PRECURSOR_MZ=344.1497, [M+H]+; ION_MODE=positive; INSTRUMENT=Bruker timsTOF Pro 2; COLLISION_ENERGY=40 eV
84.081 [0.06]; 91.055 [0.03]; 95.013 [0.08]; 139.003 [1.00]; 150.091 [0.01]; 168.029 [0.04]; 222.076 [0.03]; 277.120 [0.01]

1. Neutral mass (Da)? 343.1420
2. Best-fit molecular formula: C19H21NO5
3. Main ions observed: 222.076 C11H12NO4+, 168.029 C7H6NO4+, 139.003 C6H3O4+, 95.013 C5H3O2+, 84.081 C5H10N+
4. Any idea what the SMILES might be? Cc1cccc(C)c1OC1CCN(C(=O)c2ccc(C(=O)O)o2)CC1
